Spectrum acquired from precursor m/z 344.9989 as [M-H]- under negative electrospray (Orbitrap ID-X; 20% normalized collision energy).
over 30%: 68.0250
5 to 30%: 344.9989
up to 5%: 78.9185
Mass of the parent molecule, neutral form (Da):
346.0065
Neutral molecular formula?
C14H11BrN4O2
Structure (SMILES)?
O=C(Nc1ccc(Cn2cncn2)cc1)c1ccc(Br)o1
